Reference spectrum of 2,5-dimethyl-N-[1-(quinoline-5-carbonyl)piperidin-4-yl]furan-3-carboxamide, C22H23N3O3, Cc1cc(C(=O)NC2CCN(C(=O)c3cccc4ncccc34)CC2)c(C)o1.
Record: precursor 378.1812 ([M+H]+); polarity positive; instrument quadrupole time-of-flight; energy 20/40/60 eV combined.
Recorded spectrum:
- abundant (above 30% of base peak): 123.0447, 158.0608, 378.1818
- less abundant (5-30%): 128.0502, 129.0577, 130.0658, 156.0452, 239.1186
- low abundance (below 5%): 103.0548
CCS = 196.9
